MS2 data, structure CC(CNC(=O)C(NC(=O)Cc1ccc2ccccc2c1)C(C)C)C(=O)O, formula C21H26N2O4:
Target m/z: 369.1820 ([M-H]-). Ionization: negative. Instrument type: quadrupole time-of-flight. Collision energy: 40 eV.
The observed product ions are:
* 201.125 -> 67 <C9H17N2O3->
* 167.049 -> 4 <C12H7O->
* 141.069 -> 78 <C11H9->
* 115.088 -> 100 <C5H11N2O->
* 102.056 -> 16 <C4H8NO2->
* 98.012 -> 3
CCS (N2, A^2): 188.5
